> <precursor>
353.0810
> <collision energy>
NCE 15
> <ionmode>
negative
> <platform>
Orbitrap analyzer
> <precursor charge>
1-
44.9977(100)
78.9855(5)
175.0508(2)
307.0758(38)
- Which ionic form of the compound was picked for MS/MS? [M+HCOO]-
- Elemental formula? C14H16N2O4S
- Give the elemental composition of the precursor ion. C15H17N2O6S-
- Note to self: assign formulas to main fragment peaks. 307.0758 C14H15N2O4S-; 78.9855 CH3O2S-
- Functional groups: amide; sulfone; benzene ring; pyrrolidine
- Propose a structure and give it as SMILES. CS(=O)(=O)C1CCN(C(=O)Cc2noc3ccccc23)C1
